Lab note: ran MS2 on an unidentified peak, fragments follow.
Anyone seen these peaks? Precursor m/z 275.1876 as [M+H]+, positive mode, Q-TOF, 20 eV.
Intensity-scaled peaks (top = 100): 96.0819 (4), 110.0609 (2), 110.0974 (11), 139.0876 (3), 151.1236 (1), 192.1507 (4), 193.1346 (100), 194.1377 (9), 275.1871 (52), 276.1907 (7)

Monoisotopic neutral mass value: 274.1794
What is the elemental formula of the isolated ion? C15H23N4O+
Assign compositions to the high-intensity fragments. 193.1346 C11H17N2O+; 192.1507 C11H18N3+; 139.0876 C7H11N2O+; 110.0974 C7H12N+; 96.0819 C6H10N+
Assignment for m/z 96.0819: C6H10N+
Which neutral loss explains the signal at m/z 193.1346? C4H6N2
Formula: C15H22N4O
Calc. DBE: 7
Predicted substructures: tertiary amine, piperidine, pyrazole
Please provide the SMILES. Cc1cnn(CC2CCCCN2Cc2cc(C)on2)c1
